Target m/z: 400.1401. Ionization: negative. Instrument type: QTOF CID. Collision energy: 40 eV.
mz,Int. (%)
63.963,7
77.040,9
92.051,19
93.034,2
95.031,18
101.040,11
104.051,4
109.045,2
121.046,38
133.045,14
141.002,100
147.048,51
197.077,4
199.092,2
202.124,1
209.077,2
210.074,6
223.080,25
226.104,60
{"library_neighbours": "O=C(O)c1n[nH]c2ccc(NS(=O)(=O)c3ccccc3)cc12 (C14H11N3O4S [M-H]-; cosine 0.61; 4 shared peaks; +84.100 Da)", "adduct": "[M-H]-", "neutral_mass": "401.1461", "candidate_formulas": "C15H29Cl2N3O5 (-2.6 ppm), C18H24FNO8 (-3.0 ppm), C22H24FNO3S (+3.2 ppm); 122 CHNOPSFCl formulas within 10 ppm", "formula": "C22H24FNO3S", "fragments": "226.104 C15H13FN-; 147.048 C6H11O2S-; 141.002 C6H5O2S-; 133.045 C9H6F-; 121.046 C8H6F-; 101.040 C8H5-; 95.031 C6H4F-; 77.040 C6H5-", "groups": "amide, sulfone, benzene ring, aryl fluoride", "smiles": "O=C(NC1CC1c1cccc(F)c1)C1(S(=O)(=O)c2ccccc2)CCCCC1", "name": "1-(benzenesulfonyl)-N-[(1R,2S)-2-(3-fluorophenyl)cyclopropyl]cyclohexane-1-carboxamide"}
